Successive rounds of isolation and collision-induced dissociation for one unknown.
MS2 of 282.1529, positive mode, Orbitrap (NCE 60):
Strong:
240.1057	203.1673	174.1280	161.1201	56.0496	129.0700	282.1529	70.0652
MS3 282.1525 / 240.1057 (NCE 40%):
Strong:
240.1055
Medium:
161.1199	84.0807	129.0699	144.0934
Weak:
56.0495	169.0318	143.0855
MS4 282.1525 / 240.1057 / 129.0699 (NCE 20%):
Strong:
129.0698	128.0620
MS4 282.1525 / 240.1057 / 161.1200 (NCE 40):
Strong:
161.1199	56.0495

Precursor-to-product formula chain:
C15H24NO2S+, minus C3H6 gives C12H18NO2S+, minus C2H9NO2S gives C10H9+
C15H24NO2S+, minus C3H6 gives C12H18NO2S+, minus CH3O2S gives C11H15N+
Q: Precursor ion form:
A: [M+H]+
Q: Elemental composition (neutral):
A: C15H23NO2S
Q: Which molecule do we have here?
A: Pridopidine
Q: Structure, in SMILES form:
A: C1CC(c2cccc(S(C)(=O)=O)c2)CCN1CCC
